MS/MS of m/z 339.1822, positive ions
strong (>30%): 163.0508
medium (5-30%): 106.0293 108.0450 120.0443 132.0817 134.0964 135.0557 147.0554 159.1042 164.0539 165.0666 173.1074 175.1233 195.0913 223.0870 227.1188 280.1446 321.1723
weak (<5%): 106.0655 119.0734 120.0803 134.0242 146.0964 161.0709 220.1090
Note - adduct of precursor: [M+H]+
Formula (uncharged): C19H22N4O2
Assign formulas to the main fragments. 321.1723 C19H21N4O+; 165.0666 C8H9N2O2+; 163.0508 C8H7N2O2+
Please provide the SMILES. C1CCN(c2ccccc2)CCN1C(=O)c1ccc(C(=O)NC)nc1
Compound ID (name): N-methyl-5-(4-phenyl-1,4-diazepane-1-carbonyl)pyridine-2-carboxamide
Instrument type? Bruker timsTOF Pro 2
Energy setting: 40 eV
Collision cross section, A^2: 176.8
